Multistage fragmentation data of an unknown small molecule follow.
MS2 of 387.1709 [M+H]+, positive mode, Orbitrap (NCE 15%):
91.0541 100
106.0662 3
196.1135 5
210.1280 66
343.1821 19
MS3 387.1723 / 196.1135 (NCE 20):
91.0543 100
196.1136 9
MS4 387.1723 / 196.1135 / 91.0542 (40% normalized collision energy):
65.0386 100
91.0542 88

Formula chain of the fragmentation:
C21H24FN2O4+, minus C10H9NO3 gives C11H15FNO+, minus C4H8FNO gives C7H7+
1. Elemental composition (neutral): C21H23FN2O4
2. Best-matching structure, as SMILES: CC(NC(=O)C(Cc1ccccc1)NC(=O)OCc1ccccc1)C(=O)CF
